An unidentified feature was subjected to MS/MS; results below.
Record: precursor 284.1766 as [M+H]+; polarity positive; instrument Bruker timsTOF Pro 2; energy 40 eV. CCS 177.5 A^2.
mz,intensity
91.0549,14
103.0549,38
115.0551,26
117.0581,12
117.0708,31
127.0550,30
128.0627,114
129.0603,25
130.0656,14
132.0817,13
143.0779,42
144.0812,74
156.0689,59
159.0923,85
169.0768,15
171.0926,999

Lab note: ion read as [M+H]+, so M = 284.1766 - 1.0073 = 283.1693 Da.
With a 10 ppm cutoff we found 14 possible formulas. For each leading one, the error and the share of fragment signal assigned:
C17H21N3O +3.0 ppm, 96%
C7H19F2N9O +4.5 ppm, 82%
C9H25N5O3S +5.3 ppm, 67%
C10H18FN9 +8.5 ppm, 94%
Spectrum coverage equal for C17H21N3O and C10H18FN9. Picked C17H21N3O, +3.0 ppm, RDBE 9.
Fragment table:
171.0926 C11H11N2+, loss of C6H11NO
159.0923 C10H11N2+, loss of C7H11NO
156.0689 C10H8N2+, loss of C7H14NO
144.0812 C10H10N+, loss of C7H12N2O
103.0549 C8H7+, loss of C9H15N3O
Give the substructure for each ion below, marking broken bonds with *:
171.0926 *Cc1ccc(-n2cccn2)cc1C
159.0923 *c1ccc(-n2cccn2)cc1C
156.0689 *c1ccc(-n2cccn2)cc1C
103.0549 *Cc1ccc(*)cc1C
Identified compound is 2-cyclopropyl-N-{[2-methyl-4-(1H-pyrazol-1-yl)phenyl]methyl}propanamide; C17H21N3O; Cc1cc(-n2cccn2)ccc1CNC(=O)C(C)C1CC1
